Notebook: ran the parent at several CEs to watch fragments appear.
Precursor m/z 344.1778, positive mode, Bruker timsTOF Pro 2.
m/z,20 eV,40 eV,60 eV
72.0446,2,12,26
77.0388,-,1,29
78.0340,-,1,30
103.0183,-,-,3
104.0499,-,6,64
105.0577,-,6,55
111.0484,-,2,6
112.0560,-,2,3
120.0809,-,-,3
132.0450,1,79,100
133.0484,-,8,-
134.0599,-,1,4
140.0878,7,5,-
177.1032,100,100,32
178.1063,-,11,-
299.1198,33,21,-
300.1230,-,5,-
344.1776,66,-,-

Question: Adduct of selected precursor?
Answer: [M+H]+
Question: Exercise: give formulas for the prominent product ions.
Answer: 299.1198 C17H16FN2O2+, 105.0577 C7H7N+, 104.0499 C7H6N+, 77.0388 C6H5+, 72.0446 C3H6NO+
Question: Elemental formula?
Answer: C19H22FN3O2
Question: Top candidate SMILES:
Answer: c1cc(F)ccc1N(CC)C(=O)CNc1ccc(C(=O)N(C)C)cc1
